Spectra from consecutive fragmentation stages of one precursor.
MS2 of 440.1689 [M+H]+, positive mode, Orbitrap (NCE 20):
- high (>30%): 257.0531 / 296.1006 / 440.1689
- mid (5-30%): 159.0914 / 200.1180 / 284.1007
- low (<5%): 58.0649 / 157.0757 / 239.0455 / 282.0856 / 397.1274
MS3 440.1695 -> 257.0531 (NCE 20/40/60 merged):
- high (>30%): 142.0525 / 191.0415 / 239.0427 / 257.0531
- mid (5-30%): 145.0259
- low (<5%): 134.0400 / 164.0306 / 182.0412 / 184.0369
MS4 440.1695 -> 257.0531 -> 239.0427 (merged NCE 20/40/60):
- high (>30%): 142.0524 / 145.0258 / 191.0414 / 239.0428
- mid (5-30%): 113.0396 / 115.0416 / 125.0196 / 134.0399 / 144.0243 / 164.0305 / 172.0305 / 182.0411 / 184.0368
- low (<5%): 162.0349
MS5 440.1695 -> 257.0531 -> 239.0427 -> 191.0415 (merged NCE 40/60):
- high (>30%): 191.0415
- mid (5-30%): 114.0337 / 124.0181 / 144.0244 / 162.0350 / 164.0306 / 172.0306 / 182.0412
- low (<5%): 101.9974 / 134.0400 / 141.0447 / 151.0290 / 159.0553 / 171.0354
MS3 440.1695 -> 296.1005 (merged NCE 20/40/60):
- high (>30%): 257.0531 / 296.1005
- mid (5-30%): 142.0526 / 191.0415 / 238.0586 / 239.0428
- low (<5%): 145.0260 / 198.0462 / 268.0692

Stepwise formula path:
C23H21F3N5O+ -(C9H14FN3)-> C14H7F2N2O+ -(H2O)-> C14H5F2N2+ -(C4)-> C10H5F2N2+
C23H21F3N5O+ -(C9H8N2)-> C14H13F3N3O+
Q: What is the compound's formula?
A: C23H20F3N5O
Q: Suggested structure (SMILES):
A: C(#N)c1ccc(N2CCCN(C(=O)c3ccn(-c4cccc(C(F)(F)F)c4)n3)CC2)cc1
